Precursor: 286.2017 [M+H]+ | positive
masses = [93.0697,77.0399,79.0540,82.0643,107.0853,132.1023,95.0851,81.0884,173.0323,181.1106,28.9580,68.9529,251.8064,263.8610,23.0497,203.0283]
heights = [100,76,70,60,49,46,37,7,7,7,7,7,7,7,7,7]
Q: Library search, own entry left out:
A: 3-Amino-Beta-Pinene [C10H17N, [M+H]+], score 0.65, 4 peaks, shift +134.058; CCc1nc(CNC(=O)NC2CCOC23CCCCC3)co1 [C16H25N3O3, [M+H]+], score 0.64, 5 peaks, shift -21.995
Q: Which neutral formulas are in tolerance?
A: C15H27NO4 (+1.5 ppm), C16H28FNS (+6.2 ppm), C8H24FN7O3 (+6.9 ppm), C13H24FN5O (-7.2 ppm), C15H28ClN3 (-9.6 ppm); 6 CHNOPSFCl formulas within 10 ppm
Q: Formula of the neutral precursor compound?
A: C15H27NO4
Q: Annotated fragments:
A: 181.1106 C10H15NO2+; 132.1023 C6H14NO2+; 107.0853 C8H11+; 95.0851 C7H11+; 93.0697 C7H9+; 82.0643 C5H8N+; 79.0540 C6H7+; 77.0399 C6H5+
Q: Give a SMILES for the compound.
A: CCC1CC(CC(=O)N2CC(OC)CC2CO)CCO1
Q: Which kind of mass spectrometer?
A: Bruker timsTOF Pro 2
Q: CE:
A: 60 eV
Q: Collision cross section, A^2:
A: 169.0
